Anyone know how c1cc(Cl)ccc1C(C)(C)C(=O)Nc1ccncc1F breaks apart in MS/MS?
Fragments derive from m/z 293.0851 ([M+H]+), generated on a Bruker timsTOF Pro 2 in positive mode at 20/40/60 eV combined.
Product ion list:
89.039:3 96.025:3[C5H3FN+] 113.052:86[C5H6FN2+] 125.016:90 153.048:76 293.086:100[C15H15ClFN2O+]
Collision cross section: 169.2
